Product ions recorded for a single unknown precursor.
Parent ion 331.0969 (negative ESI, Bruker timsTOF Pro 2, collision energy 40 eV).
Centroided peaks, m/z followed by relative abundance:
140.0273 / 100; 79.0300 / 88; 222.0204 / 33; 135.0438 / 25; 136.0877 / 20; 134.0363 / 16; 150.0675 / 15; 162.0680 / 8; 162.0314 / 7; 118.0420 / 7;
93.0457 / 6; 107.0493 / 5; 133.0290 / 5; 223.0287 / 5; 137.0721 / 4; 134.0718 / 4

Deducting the [M-H]- adduct from the precursor gives 331.0969 + 1.0073 = 332.1042 Da.
formula_candidates=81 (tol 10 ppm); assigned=C16H17ClN4O2; error=+0.5 ppm; rdbe=10
Fragment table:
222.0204 C10H7ClN2O2-, loss of C6H9N2
162.0680 C8H8N3O-, loss of C8H8ClNO
150.0675 C7H8N3O-, loss of C9H8ClNO
140.0273 C7H7ClN-, loss of C9H9N3O2
136.0877 C7H10N3-, loss of C9H6ClNO2
134.0363 C6H4N3O-, loss of C10H12ClNO
79.0300 C4H3N2-, loss of C12H13ClN2O2
Substructures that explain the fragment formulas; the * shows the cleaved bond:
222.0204 *C(=O)N(*)CC(=O)Nc1cc(Cl)ccc1C
162.0680 *CN(CC)C(=O)c1cnccn1
150.0675 *N(CC)C(=O)c1cnccn1
140.0273 *Nc1cc(Cl)ccc1C
Final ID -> CCN(CC(=O)Nc1cc(Cl)ccc1C)C(=O)c1cnccn1 | C16H17ClN4O2
